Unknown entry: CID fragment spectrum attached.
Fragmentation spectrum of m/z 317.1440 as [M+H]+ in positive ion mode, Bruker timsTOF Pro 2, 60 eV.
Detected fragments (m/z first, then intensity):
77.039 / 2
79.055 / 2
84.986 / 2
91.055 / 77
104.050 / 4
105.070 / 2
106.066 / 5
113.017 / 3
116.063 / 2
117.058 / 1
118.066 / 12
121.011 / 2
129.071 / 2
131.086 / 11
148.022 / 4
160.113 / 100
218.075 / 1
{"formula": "C16H20N4OS", "smiles": "CCc1nnc(NC(=O)C(c2ccccc2)N2CCCC2)s1"}
